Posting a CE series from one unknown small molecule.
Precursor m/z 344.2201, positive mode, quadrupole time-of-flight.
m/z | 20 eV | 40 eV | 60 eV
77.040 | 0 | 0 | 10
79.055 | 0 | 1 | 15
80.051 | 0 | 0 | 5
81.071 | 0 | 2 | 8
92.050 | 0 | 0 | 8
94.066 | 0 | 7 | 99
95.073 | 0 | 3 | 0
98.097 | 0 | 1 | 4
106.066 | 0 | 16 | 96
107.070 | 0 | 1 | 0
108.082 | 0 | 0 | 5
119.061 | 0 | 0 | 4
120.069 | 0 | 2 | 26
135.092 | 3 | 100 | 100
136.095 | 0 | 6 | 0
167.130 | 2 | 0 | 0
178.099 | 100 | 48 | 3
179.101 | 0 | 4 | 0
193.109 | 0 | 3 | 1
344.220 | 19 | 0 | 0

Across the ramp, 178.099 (C9H12N3O+) is the base peak at the low end and 135.092 (C8H11N2+) at the high end.
Question: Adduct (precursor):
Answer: [M+H]+
Question: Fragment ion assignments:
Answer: 178.099 C9H12N3O+; 135.092 C8H11N2+; 120.069 C7H8N2+; 106.066 C7H8N+; 94.066 C6H8N+; 79.055 C6H7+; 77.040 C6H5+
Question: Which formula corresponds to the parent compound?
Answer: C17H25N7O
Question: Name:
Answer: N-{[6-(dimethylamino)pyridin-2-yl]methyl}-4-[(1H-1,2,4-triazol-1-yl)methyl]piperidine-1-carboxamide
Question: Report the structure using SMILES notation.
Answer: CN(C)c1cccc(CNC(=O)N2CCC(Cn3cncn3)CC2)n1
